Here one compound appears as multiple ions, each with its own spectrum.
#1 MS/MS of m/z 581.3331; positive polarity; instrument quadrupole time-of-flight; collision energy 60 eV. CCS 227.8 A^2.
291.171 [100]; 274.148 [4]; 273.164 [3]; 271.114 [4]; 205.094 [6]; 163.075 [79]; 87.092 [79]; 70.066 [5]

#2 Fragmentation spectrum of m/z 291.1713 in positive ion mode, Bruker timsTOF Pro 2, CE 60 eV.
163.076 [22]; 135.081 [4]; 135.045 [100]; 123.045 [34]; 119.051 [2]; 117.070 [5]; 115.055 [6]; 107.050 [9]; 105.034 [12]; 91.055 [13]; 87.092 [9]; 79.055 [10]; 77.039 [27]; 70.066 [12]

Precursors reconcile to 290.1629 from 581.3331 as [2M+H]+, 290.1640 from 291.1713 as [M+H]+.
1. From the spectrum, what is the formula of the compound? C16H22N2O3
2. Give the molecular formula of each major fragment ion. from the [2M+H]+ precursor, 291.171 C16H23N2O3+, 163.075 C10H11O2+, 87.092 C4H11N2+, 70.066 C4H8N+
3. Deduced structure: NC1CCN(C(=O)CCc2ccc3c(c2)OCCCO3)C1
